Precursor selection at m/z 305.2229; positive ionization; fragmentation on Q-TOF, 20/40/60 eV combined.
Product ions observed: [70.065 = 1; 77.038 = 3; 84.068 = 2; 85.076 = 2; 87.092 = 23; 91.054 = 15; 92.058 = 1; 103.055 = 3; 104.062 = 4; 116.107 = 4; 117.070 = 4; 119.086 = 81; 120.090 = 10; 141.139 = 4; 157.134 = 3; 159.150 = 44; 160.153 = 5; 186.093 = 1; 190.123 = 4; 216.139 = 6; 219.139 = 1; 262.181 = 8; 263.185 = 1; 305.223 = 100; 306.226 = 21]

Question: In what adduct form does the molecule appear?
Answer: [M+H]+
Question: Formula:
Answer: C18H28N2O2
Question: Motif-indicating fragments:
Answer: 91.054 = benzyl/tropylium
Question: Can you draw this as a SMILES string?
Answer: CCC(CO)N1CCN(C(=O)Cc2cc(C)ccc2C)CC1
Question: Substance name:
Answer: 2-(2,5-dimethylphenyl)-1-[4-(1-hydroxybutan-2-yl)piperazin-1-yl]ethan-1-one
